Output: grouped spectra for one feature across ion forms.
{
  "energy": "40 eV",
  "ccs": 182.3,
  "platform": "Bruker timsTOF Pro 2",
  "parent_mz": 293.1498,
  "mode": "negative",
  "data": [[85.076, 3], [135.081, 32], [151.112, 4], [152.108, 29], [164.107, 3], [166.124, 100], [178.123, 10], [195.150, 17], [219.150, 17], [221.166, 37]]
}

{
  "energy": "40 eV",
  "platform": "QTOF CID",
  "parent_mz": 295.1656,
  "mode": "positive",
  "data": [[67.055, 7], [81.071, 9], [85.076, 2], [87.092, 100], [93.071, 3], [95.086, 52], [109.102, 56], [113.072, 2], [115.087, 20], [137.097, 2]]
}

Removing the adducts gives 294.1571 from 293.1498 as [M-H]-, 294.1583 from 295.1656 as [M+H]+.
Question: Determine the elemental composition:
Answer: C15H22N2O4
Question: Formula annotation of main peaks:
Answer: from the [M-H]- precursor, 221.166 C13H21N2O-, 219.150 C13H19N2O-, 166.124 C10H16NO-, 152.108 C9H14NO-, 135.081 C9H11O-
Question: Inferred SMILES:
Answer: O=C(O)C(=O)N1CCN(C(=O)CC2CC3CCC2C3)CC1
